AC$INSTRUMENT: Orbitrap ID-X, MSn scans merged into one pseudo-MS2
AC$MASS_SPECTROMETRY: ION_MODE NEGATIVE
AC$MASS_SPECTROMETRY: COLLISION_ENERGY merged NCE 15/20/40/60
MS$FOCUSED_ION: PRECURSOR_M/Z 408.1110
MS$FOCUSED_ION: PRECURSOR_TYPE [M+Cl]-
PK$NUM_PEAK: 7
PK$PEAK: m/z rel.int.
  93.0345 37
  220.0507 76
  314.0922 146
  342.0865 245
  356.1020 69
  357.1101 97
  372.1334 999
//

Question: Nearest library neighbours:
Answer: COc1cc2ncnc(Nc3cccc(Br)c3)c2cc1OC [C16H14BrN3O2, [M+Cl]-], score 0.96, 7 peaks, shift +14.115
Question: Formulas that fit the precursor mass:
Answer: C22H19N3O3 (-2.8 ppm), C16H24ClN3O5 (+3.1 ppm), C11H24FN5O6S (-4.1 ppm), C13H26F2N3O3PS (+4.1 ppm); 46 CHNOPSFCl formulas within 5 ppm
Question: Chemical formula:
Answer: C22H19N3O3
Question: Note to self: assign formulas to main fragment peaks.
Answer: 372.1334 C22H18N3O3-, 342.0865 C20H12N3O3-, 314.0922 C19H12N3O2-
Question: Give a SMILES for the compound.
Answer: COc1cc2ncnc(Nc3ccc(Oc4ccccc4)cc3)c2cc1OC
